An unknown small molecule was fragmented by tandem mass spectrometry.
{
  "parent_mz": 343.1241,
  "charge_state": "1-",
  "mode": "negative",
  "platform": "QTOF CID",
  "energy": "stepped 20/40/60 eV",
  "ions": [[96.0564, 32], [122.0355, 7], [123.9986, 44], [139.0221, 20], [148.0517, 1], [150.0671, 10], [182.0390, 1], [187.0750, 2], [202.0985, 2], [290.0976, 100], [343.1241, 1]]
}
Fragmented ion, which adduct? [M-H]-
Proposed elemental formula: C17H20N4O2S
Does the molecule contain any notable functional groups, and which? amide; methoxy; nitrile; thioether; benzene ring; pyrazole
Structure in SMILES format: COc1ccc(SC(C)C(=O)Nc2cc(C)nn2CCC#N)cc1
Putative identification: N-[1-(2-cyanoethyl)-3-methyl-1H-pyrazol-5-yl]-2-[(4-methoxyphenyl)sulfanyl]propanamide
